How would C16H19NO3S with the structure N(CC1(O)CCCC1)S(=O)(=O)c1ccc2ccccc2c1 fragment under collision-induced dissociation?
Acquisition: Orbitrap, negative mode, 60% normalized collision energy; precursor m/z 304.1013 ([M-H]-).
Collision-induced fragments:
Big peaks [> 30 %]: 142.0654 206.0272. Mid-size peaks [5–30 %]: 143.0495 191.0164. Small peaks [≤ 5 %]: 63.9619 64.9697 79.9806.
